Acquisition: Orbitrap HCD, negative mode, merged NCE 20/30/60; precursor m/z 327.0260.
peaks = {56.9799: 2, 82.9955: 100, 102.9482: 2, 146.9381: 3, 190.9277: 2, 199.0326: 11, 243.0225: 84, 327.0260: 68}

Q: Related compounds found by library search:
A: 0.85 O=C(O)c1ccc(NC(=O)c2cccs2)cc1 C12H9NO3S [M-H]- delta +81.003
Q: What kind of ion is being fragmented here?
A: [M-H]-
Q: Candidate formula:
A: C16H12N2O2S2
Q: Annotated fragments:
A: 243.0225 C12H7N2O2S-, 199.0326 C11H7N2S-, 82.9955 C4H3S-
Q: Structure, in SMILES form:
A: O=C(Nc1ccccc1NC(=O)c1cccs1)c1cccs1
